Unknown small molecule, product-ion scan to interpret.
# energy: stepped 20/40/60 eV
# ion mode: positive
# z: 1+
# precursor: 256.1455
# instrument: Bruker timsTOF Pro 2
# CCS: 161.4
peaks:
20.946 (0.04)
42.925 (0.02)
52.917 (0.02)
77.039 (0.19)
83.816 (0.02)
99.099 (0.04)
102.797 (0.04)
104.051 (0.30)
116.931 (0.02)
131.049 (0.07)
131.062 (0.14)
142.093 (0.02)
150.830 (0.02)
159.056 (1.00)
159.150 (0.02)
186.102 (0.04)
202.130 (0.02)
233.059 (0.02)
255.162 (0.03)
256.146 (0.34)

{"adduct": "[M+H-H2O]+", "formula": "C15H19N3O2", "groups": "amide; alcohol; benzene ring; pyrrolidine; pyrazole", "smiles": "Cc1cc(C(=O)N2CCCC2(C)CO)c2n[nH]cc2c1"}
